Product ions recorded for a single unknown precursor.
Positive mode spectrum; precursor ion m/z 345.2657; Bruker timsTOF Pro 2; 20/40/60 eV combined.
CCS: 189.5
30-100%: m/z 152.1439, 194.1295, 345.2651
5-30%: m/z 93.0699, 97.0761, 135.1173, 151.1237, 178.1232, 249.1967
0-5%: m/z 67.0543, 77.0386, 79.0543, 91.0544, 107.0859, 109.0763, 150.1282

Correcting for [M+H]+, the parent compound comes out at 345.2657 - 1.0073 = 344.2584 Da.
Note: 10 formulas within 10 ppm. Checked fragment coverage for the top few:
C17H33FN4O2 -1.0 ppm, 47%
C20H32N4O +2.4 ppm, 100%
C13H29FN10 +6.8 ppm, 49%
Result: C20H32N4O explains the most MS/MS signal at +2.4 ppm, RDBE 7.
My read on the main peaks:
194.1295 C10H16N3O+, loss of C10H17N
152.1439 C10H18N+, loss of C10H15N3O
151.1237 C9H15N2+, loss of C11H18N2O
135.1173 C10H15+, loss of C10H18N4O
97.0761 C5H9N2+, loss of C15H24N2O
Cleaved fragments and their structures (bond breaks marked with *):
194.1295 *C(=O)NCC(C)Cn1nc(C)cc1C
152.1439 *N1CC2CC3CC(C2)CC1C3
151.1237 *CC(C)Cn1nc(C)cc1C
135.1173 *CC1CC2CC(*)CC(C1)C2
The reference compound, C12CC3CC(C1)CN(C(=O)NCC(C)Cn1nc(C)cc1C)C(C2)C3, has the formula C20H32N4O.
